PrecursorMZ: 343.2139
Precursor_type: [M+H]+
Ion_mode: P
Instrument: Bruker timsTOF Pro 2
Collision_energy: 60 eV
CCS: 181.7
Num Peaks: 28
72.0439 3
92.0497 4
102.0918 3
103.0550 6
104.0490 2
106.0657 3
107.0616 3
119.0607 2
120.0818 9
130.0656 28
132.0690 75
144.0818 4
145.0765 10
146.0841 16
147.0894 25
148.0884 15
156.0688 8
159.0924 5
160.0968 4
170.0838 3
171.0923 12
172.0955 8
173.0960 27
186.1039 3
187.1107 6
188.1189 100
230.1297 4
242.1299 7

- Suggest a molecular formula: C19H26N4O2
- Which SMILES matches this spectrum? Cc1cc(C)n(-c2cccc(NC(=O)CCNC(=O)C(C)(C)C)c2)n1
